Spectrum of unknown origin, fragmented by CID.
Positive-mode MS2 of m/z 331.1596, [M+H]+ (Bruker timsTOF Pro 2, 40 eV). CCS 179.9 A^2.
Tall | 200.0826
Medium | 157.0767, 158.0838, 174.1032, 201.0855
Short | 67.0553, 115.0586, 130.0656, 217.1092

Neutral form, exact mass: 330.1514
Molecular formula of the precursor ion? C17H23N4OS+
Main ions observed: 200.0826 C11H10N3O+, 174.1032 C10H12N3+, 158.0838 C10H10N2+, 157.0767 C10H9N2+, 67.0553 C5H7+
The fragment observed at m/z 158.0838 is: C10H10N2+
Precursor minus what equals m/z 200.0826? C6H13NS
Elemental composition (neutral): C17H22N4OS
Unsaturation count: 9
Please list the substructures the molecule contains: urea; thioether; benzene ring; imidazole
Structure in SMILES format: CSC1CCC(NC(=O)NCc2cccc(-n3ccnc3)c2)C1
